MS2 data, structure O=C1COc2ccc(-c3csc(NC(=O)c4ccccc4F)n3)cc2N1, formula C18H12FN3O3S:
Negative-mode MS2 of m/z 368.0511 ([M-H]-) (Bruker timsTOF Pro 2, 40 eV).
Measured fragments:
95.0296 32 C6H4F-
162.0018 25
163.0312 100
203.0154 15
204.0121 37
244.0183 28 C11H6N3O2S-
251.0284 15
272.0132 34 C12H6N3O3S-
273.0540 16
279.0231 56
290.0158 20 C16H5FN3S-
292.0308 17 C16H8N2O2S-
299.0294 28
305.0323 37
306.0339 52 C16H8N3O2S-
320.0497 60 C17H10N3O2S-
325.0458 15 C17H10FN2O2S-
326.0401 97 C16H9FN3O2S-
348.0434 19 C18H10N3O3S-
368.0497 13 C18H11FN3O3S-
Collision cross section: 189.8
